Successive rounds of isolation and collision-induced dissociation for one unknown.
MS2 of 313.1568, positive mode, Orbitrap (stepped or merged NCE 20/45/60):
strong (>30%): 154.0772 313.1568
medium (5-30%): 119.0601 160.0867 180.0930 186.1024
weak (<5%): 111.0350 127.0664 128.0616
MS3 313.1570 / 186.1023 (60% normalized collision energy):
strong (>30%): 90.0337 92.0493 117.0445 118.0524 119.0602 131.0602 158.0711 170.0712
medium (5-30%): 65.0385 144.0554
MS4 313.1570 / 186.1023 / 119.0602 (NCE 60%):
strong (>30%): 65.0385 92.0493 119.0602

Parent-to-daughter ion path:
C16H18FN6+, minus C5H6FN3 gives C11H12N3+, minus C4H5N gives C7H7N2+
Q: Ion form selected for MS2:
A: [M+H]+
Q: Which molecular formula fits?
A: C16H17FN6
Q: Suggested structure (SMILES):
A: Cc1ncnc(N2CCN(c3nc4ccccc4[nH]3)CC2)c1F
